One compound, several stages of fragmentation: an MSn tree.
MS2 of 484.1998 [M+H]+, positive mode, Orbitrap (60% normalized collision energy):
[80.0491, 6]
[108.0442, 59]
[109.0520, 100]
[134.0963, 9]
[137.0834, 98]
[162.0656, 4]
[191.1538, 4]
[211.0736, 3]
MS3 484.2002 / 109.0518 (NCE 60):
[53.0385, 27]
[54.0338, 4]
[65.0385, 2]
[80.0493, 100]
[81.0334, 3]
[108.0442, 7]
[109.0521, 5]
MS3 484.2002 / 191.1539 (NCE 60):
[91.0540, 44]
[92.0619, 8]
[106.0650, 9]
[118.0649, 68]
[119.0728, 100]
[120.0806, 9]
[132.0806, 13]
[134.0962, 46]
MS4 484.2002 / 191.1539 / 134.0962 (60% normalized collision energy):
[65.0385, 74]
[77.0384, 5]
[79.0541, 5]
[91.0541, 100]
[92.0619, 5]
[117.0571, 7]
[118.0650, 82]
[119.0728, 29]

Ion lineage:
C24H30N5O4S+, minus C12H11N3O4S gives C12H19N2+, minus C3H7N gives C9H12N+
formula: C24H29N5O4S
smiles: C(C)Oc1ccc(NS(=O)(=O)c2cc(C(=O)N3CCN(c4cccc(C)c4)C(C)C3)n[nH]2)cc1
